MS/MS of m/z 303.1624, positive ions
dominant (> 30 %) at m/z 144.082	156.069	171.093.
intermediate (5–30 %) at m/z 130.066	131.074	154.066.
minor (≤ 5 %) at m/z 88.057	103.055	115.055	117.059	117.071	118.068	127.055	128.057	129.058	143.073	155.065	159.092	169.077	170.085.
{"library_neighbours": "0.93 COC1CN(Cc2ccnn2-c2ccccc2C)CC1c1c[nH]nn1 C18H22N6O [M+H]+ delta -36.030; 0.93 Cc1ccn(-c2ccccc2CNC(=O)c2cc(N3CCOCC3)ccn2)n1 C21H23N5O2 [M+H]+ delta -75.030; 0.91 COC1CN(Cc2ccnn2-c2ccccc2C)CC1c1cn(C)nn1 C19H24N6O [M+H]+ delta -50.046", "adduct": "[M+H]+", "formula": "C16H19FN4O", "precursor_ion": "C16H20FN4O+", "rdbe": "9", "smiles": "Cc1ccccc1-n1nccc1CN1CC(F)CC1C(N)=O", "name": "(2S,4R)-4-fluoro-1-{[1-(2-methylphenyl)-1H-pyrazol-5-yl]methyl}pyrrolidine-2-carboxamide", "instrument": "Bruker timsTOF Pro 2", "collision_energy": "40 eV", "ccs": "165.3"}
